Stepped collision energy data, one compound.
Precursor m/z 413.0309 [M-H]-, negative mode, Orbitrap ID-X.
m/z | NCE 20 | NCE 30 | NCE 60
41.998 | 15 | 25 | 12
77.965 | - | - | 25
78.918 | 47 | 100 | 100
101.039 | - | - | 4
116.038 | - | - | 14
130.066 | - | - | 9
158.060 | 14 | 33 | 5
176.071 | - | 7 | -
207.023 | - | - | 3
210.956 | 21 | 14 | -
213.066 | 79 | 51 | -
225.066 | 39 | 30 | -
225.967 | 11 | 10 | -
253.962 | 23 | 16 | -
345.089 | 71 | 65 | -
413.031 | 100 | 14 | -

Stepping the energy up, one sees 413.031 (C20H15BrFN2O2-) lose its lead to 78.918 (Br-).
formula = C20H16BrFN2O2
smiles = Cn1cc(C(=O)NC2CC2c2ccc(Br)c(F)c2)c2ccccc2c1=O
name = N-[(1R,2S)-2-(4-bromo-3-fluorophenyl)cyclopropyl]-2-methyl-1-oxo-1,2-dihydroisoquinoline-4-carboxamide
